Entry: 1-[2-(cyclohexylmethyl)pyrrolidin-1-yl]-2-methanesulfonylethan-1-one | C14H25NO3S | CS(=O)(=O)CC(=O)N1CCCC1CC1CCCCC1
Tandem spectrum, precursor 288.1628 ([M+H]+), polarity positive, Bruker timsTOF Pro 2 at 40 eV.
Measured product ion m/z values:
67.055 19
69.071 4
77.040 3
78.986 18
79.055 10
81.071 38
83.086 12
85.054 2
91.055 2
93.071 9
95.086 100
109.102 33
113.084 7
120.996 13
138.023 6
150.022 5
168.176 8
194.155 5
CCS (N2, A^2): 171.3
